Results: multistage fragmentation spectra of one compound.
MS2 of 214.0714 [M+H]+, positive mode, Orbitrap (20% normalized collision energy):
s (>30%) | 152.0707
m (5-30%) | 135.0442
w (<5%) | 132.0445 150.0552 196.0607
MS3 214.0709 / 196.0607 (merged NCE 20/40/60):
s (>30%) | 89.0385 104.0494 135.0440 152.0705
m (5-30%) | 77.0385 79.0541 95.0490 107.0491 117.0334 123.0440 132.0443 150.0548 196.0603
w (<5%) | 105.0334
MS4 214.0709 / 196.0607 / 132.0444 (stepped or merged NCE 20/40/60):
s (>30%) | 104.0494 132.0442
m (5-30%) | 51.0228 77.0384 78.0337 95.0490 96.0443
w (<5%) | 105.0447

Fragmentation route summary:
C9H12NO5+, minus H2O gives C9H10NO4+, minus CH4O3 gives C8H6NO+
What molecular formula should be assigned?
C9H11NO5
Compound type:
Amino acids, peptides, and analogues
Write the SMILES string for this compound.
NC(C(=O)O)C(O)c1ccc(O)c(O)c1
Compound:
droxidopa
